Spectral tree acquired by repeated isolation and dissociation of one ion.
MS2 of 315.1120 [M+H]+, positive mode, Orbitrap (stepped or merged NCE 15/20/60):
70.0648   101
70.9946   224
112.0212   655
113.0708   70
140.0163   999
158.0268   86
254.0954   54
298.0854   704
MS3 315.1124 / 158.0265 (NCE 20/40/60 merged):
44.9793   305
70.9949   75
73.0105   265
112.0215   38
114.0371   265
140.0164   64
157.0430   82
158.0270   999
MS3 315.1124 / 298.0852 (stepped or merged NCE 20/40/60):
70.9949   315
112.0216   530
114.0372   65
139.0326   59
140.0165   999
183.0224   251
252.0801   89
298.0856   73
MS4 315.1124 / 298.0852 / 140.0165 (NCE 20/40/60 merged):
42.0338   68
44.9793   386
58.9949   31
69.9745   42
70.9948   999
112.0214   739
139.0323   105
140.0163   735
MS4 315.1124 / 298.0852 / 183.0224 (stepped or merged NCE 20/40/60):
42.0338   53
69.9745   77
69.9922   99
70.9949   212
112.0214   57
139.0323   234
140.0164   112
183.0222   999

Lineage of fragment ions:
C12H19N4O4S+, minus H3N gives C12H16N3O4S+, minus C6H10N2O3 gives C6H6NOS+
C12H19N4O4S+, minus H3N gives C12H16N3O4S+, minus C5H9NO2 gives C7H7N2O2S+
FORMULA: C12H18N4O4S
SMILES: C(=O)(NC(CCCNC(N)=O)C(=O)O)c1sc(C)nc1C
